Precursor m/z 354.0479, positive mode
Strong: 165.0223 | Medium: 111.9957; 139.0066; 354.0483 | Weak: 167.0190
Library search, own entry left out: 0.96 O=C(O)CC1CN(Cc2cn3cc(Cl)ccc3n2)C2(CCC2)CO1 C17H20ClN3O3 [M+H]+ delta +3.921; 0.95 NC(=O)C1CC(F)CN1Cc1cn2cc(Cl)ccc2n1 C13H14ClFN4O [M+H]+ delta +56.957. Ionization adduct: [M+H]+. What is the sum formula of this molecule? C15H13ClFN3O2S. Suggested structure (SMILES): CN(Cc1cn2cc(Cl)ccc2n1)S(=O)(=O)c1ccc(F)cc1. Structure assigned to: N-({6-chloroimidazo[1,2-a]pyridin-2-yl}methyl)-4-fluoro-N-methylbenzene-1-sulfonamide. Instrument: Bruker timsTOF Pro 2. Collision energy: 20/40/60 eV combined. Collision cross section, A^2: 177.9.
